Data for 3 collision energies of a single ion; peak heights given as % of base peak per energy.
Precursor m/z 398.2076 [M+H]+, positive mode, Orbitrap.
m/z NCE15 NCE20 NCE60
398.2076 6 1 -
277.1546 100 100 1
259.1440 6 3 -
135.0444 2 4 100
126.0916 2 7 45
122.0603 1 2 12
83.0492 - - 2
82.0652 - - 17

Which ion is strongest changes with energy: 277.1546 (C15H21N2O3+) at the low end, 135.0444 (C8H7O2+) at the high end.
1. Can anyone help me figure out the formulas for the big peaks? 277.1546 C15H21N2O3+, 135.0444 C8H7O2+, 126.0916 C7H12NO+, 122.0603 C7H8NO+, 82.0652 C5H8N+
2. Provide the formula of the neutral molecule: C22H27N3O4
3. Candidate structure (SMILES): Cc1cc(C)c(C(=O)N2CCC(CC(=O)NCc3ccc4c(c3)OCO4)CC2)[nH]1
4. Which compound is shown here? N-[(2H-1,3-BENZODIOXOL-5-YL)METHYL]-2-[1-(3,5-DIMETHYL-1H-PYRROLE-2-CARBONYL)PIPERIDIN-4-YL]ACETAMIDE
